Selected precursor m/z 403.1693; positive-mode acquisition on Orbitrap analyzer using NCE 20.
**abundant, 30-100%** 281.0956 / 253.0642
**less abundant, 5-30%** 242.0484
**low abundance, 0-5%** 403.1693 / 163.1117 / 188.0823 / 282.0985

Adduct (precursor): [M+H]+. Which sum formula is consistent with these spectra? C21H26N2O4S. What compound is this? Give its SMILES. CCc1ccc(OCCCNS(=O)(=O)c2ccc(C3CNC(=O)C3)cc2)cc1.
